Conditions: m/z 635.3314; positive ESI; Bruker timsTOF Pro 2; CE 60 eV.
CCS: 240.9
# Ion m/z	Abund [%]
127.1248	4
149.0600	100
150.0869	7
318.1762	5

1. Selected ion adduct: [2M+H]+
2. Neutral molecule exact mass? 317.1627
3. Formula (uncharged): C18H23NO4
4. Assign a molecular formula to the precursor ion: C36H47N2O8+
5. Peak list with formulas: 149.0600 C9H9O2+
6. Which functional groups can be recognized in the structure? carboxylic acid; amide; methoxy; benzene ring; piperidine
7. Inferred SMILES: COc1cc(C(=O)N2CCC(C(=O)O)C3CCCC32)ccc1C
